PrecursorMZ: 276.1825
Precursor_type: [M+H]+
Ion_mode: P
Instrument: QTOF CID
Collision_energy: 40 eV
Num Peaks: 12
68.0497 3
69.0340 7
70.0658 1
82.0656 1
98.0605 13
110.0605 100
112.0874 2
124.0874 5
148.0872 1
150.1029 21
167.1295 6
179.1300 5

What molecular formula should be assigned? C14H21N5O
Connectivity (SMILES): CCc1nc2n(n1)CC(NCc1nc(C)c(C)o1)CC2
Compound: N-[(4,5-dimethyl-1,3-oxazol-2-yl)methyl]-2-ethyl-5H,6H,7H,8H-[1,2,4]triazolo[1,5-a]pyridin-6-amine
